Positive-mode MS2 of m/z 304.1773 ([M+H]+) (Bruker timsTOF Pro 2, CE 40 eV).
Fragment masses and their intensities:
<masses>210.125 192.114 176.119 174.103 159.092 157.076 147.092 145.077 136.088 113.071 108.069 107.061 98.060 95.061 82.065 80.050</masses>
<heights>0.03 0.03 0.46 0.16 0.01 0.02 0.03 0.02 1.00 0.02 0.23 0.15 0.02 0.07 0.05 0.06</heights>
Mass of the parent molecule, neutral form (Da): 303.1695
From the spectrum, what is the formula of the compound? C15H21N5O2
Inferred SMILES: CCn1cc(OC2CN(Cc3ncc(C)cn3)CC2O)cn1
Compound: (3R,4R)-4-[(1-ethyl-1H-pyrazol-4-yl)oxy]-1-[(5-methylpyrimidin-2-yl)methyl]pyrrolidin-3-ol
